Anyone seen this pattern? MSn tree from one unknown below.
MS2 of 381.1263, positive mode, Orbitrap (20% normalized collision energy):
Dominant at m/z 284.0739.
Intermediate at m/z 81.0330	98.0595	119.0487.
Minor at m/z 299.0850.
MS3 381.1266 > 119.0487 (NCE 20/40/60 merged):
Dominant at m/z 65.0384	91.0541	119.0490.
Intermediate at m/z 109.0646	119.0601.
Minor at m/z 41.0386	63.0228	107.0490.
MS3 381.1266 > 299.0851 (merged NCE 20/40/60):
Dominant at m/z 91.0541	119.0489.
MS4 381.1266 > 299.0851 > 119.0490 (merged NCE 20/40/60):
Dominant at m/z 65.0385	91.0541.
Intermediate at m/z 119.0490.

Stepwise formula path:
C21H21N2O3S+ -(C13H14N2O2S)-> C8H7O+
C21H21N2O3S+ -(C5H6O)-> C16H15N2O2S+ -(C8H8N2OS)-> C8H7O+
Question: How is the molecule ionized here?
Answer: [M+H]+
Question: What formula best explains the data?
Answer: C21H20N2O3S
Question: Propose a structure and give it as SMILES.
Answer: c1cccc(C)c1C(=O)Nc1sc2c(c1C(=O)NCc1ccco1)CCC2
